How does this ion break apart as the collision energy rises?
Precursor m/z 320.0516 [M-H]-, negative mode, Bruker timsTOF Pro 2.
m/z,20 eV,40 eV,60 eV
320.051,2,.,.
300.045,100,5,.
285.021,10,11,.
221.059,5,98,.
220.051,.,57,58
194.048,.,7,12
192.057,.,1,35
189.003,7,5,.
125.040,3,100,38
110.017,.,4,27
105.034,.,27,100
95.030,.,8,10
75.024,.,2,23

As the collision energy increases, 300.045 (C14H10N3O3S-) gives way to 105.034 (C7H5O-) as the dominant ion.
- Peak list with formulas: 300.045 C14H10N3O3S-, 285.021 C13H7N3O3S-, 125.040 C7H6FO-, 105.034 C7H5O-, 95.030 C6H4F-, 75.024 C6H3-
- Composition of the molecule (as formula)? C14H12FN3O3S
- Structure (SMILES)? COc1ccc(S(=O)(=O)Nc2cccc3[nH]cnc23)c(F)c1
